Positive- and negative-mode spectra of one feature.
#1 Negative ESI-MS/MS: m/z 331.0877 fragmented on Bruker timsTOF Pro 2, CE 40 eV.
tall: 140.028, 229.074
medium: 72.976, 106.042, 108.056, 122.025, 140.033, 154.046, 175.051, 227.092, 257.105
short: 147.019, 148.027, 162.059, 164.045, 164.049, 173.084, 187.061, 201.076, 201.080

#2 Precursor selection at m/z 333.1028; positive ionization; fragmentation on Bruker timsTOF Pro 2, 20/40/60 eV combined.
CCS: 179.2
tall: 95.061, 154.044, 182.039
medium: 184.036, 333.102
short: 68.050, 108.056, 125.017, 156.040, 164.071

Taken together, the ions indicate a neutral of 332.0950 from 331.0877 as [M-H]-, 332.0955 from 333.1028 as [M+H]+.
Q: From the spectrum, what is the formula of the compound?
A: C15H16N4O3S
Q: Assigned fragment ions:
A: from the [M-H]- precursor, 154.046 C6H8N3S-, 140.028 C5H6N3S-, 122.025 C6H4NO2-, 108.056 C5H6N3-, 106.042 C5H4N3-
Q: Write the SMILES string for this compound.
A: Cc1cc(N)nc(SCC(=O)Nc2ccc3c(c2)OCCO3)n1
